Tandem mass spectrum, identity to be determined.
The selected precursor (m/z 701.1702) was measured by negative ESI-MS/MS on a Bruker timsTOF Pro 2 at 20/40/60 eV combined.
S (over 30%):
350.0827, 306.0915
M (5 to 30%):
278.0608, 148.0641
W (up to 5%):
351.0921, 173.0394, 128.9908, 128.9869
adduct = [2M-H]-
formula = C15H17N3O5S
smiles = CCn1cc(S(=O)(=O)N(C)c2ccc(C(N)=O)cc2)cc1C(=O)O
